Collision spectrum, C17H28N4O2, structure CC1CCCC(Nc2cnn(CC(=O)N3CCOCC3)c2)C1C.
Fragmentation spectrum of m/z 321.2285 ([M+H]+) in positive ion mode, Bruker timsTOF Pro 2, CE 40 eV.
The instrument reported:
ion 206.165: 100
ion 96.056: 53
ion 177.139: 50
ion 100.076: 41
ion 150.128: 35
ion 80.050: 25
ion 69.071: 20
ion 211.119: 16
ion 111.117: 13
ion 124.050: 12
ion 122.072: 11
ion 321.228: 11
ion 128.071: 11
ion 86.061: 10
ion 193.158: 10
ion 157.098: 8
Collision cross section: 188.3
